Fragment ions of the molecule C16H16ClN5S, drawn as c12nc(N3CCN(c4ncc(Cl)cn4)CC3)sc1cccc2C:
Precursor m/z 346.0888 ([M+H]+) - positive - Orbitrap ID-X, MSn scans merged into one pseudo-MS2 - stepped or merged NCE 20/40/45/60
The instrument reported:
strong (>30%): 156.0321 [C6H7ClN3+] 191.0636 [C10H11N2S+] 346.0882 [C16H17ClN5S+]
medium (5-30%): 44.9793 103.0056 114.0104 123.0262 129.0212 130.0166 [C4H5ClN3+] 131.0006 150.0371 [C8H8NS+] 164.0528 182.0480 [C8H9ClN3+]
weak (<5%): 79.0541
